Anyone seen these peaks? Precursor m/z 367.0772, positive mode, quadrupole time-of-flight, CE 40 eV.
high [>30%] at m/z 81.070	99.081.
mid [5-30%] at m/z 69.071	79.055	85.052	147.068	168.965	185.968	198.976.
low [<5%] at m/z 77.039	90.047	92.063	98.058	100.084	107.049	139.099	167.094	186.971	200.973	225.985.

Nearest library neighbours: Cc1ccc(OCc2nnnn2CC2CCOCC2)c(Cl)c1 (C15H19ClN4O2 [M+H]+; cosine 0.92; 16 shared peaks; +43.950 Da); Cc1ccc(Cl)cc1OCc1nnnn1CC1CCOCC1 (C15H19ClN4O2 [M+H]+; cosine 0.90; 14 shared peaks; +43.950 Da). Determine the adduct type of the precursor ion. [M+H]+. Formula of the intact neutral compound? C15H19BrN4O2. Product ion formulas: 198.976 C8H8BrO+; 99.081 C6H11O+; 81.070 C6H9+. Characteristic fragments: 77.039 = phenyl. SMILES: Cc1cc(Br)ccc1OCc1nnnn1CC1CCOCC1. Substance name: 5-[(4-bromo-2-methylphenoxy)methyl]-1-[(oxan-4-yl)methyl]-1H-1,2,3,4-tetrazole.
